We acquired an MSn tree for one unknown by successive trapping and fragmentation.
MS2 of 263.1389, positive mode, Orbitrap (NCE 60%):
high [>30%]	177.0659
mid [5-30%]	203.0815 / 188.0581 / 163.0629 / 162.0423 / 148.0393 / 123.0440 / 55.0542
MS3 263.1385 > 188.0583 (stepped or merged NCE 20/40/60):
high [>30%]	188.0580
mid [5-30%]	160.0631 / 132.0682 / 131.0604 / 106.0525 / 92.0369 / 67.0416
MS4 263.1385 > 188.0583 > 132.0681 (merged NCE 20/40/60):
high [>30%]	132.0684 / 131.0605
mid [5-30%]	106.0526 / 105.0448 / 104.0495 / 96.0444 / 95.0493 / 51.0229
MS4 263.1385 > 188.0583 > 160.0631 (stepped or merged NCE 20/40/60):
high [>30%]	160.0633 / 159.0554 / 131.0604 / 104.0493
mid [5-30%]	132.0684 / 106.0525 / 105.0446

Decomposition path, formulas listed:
C14H19N2O3+ -(C4H11O)-> C10H8N2O2+ -(C2O2)-> C8H8N2+
C14H19N2O3+ -(C4H11O)-> C10H8N2O2+ -(CO)-> C9H8N2O+
Question: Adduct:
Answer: [M+H]+
Question: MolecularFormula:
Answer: C14H18N2O3
Question: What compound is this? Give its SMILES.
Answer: COc1ccc2oc(N3CCC(OC)CC3)nc2c1
Question: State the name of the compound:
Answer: 5-methoxy-2-(4-methoxypiperidin-1-yl)-1,3-benzoxazole
